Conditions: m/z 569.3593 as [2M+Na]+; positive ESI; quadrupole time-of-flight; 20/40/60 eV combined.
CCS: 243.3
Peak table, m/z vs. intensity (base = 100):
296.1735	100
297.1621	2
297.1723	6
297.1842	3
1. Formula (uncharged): C16H23N3O
